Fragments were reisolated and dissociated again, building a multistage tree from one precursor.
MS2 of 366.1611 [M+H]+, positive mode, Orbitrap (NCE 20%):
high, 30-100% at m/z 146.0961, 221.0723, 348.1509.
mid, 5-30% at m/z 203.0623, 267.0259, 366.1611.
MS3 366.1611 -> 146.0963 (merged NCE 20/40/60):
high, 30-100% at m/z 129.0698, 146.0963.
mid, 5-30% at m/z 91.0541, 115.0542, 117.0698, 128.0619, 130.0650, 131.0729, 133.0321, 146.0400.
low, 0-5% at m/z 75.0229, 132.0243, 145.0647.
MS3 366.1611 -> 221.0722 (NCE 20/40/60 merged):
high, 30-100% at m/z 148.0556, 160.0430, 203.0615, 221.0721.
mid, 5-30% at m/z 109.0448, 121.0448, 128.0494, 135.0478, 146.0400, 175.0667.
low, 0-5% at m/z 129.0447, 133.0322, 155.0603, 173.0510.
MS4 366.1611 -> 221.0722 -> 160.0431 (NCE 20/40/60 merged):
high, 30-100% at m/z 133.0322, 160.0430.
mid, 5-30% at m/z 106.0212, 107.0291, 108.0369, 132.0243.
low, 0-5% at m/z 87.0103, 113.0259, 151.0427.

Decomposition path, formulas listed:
C21H21FN3O2+ -(C11H9FN2O2)-> C10H12N+
What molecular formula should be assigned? C21H20FN3O2. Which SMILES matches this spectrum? Cc1cc(F)ccc1-n1ccc(C(=O)N2CCc3ccccc3C2CO)n1.
